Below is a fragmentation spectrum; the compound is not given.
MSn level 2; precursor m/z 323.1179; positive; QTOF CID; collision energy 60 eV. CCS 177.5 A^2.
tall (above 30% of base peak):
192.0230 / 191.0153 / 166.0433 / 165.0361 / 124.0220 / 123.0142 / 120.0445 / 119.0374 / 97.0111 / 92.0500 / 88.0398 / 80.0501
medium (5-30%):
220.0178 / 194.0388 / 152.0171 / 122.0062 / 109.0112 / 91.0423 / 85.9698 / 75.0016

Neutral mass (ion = [M+H]+): 323.1179 - 1.0073 = 322.1106 Da.
My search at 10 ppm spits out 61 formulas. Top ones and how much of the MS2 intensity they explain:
C14H18N4O3S +2.1 ppm, 100%
C12H23N2O4PS -3.1 ppm, 78%
C9H19ClN8OS +4.7 ppm, 86%
Formula C14H18N4O3S matches the most product ion signal (+2.1 ppm, 8 rings plus double bonds).
What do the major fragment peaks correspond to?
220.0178 C9H6N3O2S+, loss of C5H13NO
194.0388 C8H8N3OS+, loss of C6H11NO2
192.0230 C8H6N3OS+, loss of C6H13NO2
166.0433 C7H8N3S+, loss of C7H11NO3
92.0500 C6H6N+, loss of C8H13N3O3S
88.0398 C3H6NO2+, loss of C11H13N3OS
80.0501 C5H6N+, loss of C9H13N3O3S
Possible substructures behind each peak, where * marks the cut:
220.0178 *C(=O)Nc1nnc(C=Cc2ccco2)s1
194.0388 *Nc1nnc(C=Cc2ccco2)s1
192.0230 *Nc1nnc(C=Cc2ccco2)s1
88.0398 *C(=O)N(*)CCO
Result: 1-{5-[2-(furan-2-yl)ethenyl]-1,3,4-thiadiazol-2-yl}-3-(2-hydroxyethyl)-3-(propan-2-yl)urea | C14H18N4O3S | CC(C)N(CCO)C(=O)Nc1nnc(C=Cc2ccco2)s1
